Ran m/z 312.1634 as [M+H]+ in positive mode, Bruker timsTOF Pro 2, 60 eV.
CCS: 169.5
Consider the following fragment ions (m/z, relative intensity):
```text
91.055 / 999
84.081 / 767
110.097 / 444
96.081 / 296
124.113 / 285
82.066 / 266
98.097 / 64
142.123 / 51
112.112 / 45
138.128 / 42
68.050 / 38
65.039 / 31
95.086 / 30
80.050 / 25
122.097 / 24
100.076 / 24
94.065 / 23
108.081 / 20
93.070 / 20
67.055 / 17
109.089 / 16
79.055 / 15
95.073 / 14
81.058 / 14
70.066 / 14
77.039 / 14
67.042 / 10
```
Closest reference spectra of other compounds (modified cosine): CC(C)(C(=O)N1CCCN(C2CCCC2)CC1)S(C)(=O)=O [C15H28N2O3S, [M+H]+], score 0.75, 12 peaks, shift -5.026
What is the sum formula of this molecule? C16H25NO3S
Calculated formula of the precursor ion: C16H26NO3S+
What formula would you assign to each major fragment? 124.113 C8H14N+; 110.097 C7H12N+; 96.081 C6H10N+; 91.055 C7H7+; 84.081 C5H10N+
Marker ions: 91.055 = benzyl/tropylium, 84.081 = tetrahydropyridinium (piperidine type)
What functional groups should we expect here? sulfone; alcohol; tertiary amine; benzene ring; piperidine
Tentative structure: CC(O)C1CCCCN1CCS(=O)(=O)Cc1ccccc1
